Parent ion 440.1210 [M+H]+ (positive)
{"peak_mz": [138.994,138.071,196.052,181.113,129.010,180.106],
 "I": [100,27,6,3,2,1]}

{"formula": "C20H23ClFN3O3S", "groups": "amide, aniline nitrogen, sulfonamide, benzene ring, piperazine, aryl fluoride, aryl chloride", "smiles": "O=C(NCCCS(=O)(=O)N1CCN(c2ccc(F)cc2)CC1)c1ccc(Cl)cc1", "instrument": "Orbitrap ID-X", "collision_energy": "60% (normalized)"}
